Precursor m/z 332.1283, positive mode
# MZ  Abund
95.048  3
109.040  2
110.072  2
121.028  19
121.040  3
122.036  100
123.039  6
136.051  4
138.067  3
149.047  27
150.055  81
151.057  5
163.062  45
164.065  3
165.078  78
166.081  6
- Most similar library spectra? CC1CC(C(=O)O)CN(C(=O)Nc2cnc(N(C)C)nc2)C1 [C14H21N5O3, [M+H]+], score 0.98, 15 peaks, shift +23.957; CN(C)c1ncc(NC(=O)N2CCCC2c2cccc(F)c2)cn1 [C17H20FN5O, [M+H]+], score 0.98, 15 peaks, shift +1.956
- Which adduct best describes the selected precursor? [M+H]+
- Formula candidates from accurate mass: C8H16F3N7O4 (-1.7 ppm), C16H18ClN5O (+3.1 ppm), C11H18FN7O2S (-5.0 ppm); 61 CHNOPSFCl formulas within 10 ppm
- Formula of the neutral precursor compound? C16H18ClN5O
- Peak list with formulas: 149.047 C6H5N4O+, 122.036 C5H4N3O+
- Which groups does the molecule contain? urea, benzene ring, pyrimidine, aryl chloride
- Structure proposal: N1(C(=O)Nc2cnc(N(C)C)nc2)CCc2cc(Cl)ccc2C1
- Instrument: Bruker timsTOF Pro 2
- Which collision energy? 60 eV
